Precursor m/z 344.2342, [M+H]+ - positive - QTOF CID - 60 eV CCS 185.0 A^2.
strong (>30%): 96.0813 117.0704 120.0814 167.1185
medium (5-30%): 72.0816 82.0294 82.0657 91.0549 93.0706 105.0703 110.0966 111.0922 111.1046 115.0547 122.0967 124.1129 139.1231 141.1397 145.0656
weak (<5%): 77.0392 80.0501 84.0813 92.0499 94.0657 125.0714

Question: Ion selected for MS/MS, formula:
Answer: C20H30N3O2+
Question: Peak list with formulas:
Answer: 167.1185 C9H15N2O+; 120.0814 C8H10N+; 96.0813 C6H10N+
Question: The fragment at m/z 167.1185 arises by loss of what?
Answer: C11H15NO
Question: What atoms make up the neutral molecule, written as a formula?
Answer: C20H29N3O2
Question: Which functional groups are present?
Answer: amide; tertiary amine; benzene ring; piperazine; pyrrolidine
Question: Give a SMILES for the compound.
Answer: CC(=O)NC(CC(=O)N1CC2CCCN2CC1C)c1ccc(C)cc1
